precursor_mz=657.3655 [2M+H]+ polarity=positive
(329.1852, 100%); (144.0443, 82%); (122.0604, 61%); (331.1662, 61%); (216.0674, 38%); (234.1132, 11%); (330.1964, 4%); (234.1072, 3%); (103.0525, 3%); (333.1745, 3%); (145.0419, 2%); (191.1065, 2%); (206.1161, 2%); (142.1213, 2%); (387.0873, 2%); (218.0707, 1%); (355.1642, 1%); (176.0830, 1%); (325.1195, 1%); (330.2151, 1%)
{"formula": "C19H24N2O3", "smiles": "COc1cc2c(cc1OC)CCN(C(=O)c1ccc(C)n1C)CC2", "instrument": "Bruker timsTOF Pro 2", "collision_energy": "20/40/60 eV combined", "ccs": "250.6"}
